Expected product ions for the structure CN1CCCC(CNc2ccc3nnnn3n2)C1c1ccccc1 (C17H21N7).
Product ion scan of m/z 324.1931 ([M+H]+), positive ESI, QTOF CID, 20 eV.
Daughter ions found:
S (above 30% of base peak) at m/z 174.128 [C12H16N+] 186.128 [C13H16N+] 188.144 [C13H18N+] 195.092 237.139 251.155 324.193 [C17H22N7+].
M (5-30%) at m/z 91.054 [C7H7+] 131.086 [C10H11+] 158.098 [C11H12N+] 176.144 [C12H18N+].
